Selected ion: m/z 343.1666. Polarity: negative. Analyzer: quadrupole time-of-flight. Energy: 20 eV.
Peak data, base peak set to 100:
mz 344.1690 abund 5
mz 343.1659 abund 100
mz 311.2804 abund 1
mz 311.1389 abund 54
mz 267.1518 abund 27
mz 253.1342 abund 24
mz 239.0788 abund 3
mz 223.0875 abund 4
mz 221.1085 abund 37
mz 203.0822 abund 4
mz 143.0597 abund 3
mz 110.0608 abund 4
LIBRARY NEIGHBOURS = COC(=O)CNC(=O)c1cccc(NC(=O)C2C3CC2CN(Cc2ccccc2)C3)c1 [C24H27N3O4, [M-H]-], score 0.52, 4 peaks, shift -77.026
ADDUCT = [M-H]-
FORMULA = C19H24N2O4
NEUTRAL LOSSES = CH4O (methanol) to 311.1389
SMILES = N(C(=O)CC1CC(OCC)C1)c1c(C(=O)OC)n(C)c2ccccc12
